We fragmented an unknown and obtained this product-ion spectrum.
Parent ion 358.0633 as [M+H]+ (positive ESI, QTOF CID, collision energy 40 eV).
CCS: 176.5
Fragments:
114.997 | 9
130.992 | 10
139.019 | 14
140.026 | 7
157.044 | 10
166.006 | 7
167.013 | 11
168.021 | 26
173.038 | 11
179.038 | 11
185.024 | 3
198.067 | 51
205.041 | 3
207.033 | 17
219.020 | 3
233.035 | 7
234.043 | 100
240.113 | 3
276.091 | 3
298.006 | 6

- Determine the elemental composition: C14H16ClN3O4S
- Elucidated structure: Cc1ccc(Cl)c(C(=O)O)c1NS(=O)(=O)c1cn(C(C)C)cn1
